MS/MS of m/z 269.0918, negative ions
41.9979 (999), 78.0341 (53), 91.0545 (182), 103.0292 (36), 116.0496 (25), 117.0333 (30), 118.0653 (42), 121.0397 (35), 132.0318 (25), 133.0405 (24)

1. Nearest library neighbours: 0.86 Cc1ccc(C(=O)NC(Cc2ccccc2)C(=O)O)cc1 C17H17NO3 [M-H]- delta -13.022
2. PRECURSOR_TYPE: [M-H]-
3. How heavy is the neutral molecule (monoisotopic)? 270.1004
4. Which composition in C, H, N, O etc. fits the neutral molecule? C15H14N2O3
5. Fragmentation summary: 118.0653 C8H8N-; 103.0292 C6H3N2-; 91.0545 C7H7-; 78.0341 C5H4N-; 41.9979 CNO-
6. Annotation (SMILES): O=C(NC(Cc1ccccc1)C(=O)O)c1cccnc1
7. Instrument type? Orbitrap ID-X
8. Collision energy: NCE 60%
